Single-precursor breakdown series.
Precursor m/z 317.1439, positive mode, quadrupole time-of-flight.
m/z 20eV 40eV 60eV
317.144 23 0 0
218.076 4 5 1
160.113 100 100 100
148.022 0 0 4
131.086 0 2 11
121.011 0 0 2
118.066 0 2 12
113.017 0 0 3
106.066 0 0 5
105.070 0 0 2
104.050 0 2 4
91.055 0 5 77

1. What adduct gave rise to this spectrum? [M+H]+
2. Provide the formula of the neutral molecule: C16H20N4OS
3. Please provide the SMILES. CCc1nnc(NC(=O)C(c2ccccc2)N2CCCC2)s1
4. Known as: N-(5-ethyl-1,3,4-thiadiazol-2-yl)-2-phenyl-2-(pyrrolidin-1-yl)acetamide
